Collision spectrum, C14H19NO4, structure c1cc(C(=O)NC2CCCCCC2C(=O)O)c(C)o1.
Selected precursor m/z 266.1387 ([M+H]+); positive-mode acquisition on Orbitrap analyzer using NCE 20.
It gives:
95.0853	7	C7H11+
109.0282	48	C6H5O2+
123.0802	96	C8H11O+
126.0547	5	C6H8NO2+
140.1068	14	C8H14NO+
248.1280	100	C14H18NO3+
266.1387	8	C14H20NO4+
